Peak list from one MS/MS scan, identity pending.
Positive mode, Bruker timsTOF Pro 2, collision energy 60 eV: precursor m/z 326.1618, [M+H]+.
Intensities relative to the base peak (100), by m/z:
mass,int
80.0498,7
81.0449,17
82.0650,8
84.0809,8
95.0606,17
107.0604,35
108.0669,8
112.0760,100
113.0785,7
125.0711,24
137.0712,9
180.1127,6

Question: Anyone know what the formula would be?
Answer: C17H19N5O2
Question: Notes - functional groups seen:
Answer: tertiary amine; benzene ring; morpholine; pyrazole
Question: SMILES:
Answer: c1ccc(-c2nnc(CN3CCOC(Cn4cccn4)C3)o2)cc1
Question: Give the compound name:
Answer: 4-[(5-phenyl-1,3,4-oxadiazol-2-yl)methyl]-2-[(1H-pyrazol-1-yl)methyl]morpholine
